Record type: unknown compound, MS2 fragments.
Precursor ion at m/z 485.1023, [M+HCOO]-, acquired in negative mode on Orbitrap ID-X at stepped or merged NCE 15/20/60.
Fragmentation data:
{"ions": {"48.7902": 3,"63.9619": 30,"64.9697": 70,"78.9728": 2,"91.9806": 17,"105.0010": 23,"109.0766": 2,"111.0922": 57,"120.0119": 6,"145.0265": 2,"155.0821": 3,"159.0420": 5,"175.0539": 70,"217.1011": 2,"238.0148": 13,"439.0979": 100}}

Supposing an [M+HCOO]- ion, M works out to 485.1023 - 44.9982 = 440.1041 Da.
formula_candidates=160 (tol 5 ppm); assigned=C17H23F3N2O4S2; error=-2.4 ppm; rdbe=6
Given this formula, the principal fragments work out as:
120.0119 C3H6NO2S-, loss of C15H18F3NO4S
111.0922 C6H11N2-, loss of C12H13F3O6S2
105.0010 C3H5O2S-, loss of C15H19F3N2O4S
91.9806 CH2NO2S-, loss of C17H22F3NO4S
64.9697 HO2S-, loss of C18H23F3N2O4S
63.9619 O2S-, loss of C18H24F3N2O4S
Q: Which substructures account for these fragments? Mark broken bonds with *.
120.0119 *N(*)S(=O)(=O)C1CC1
111.0922 *NCC1CCN(*)CC1
105.0010 *S(=O)(=O)C1CC1
Structure: O=S(=O)(Cc1ccc(C(F)(F)F)cc1)NCC1CCN(S(=O)(=O)C2CC2)CC1 (C17H23F3N2O4S2).
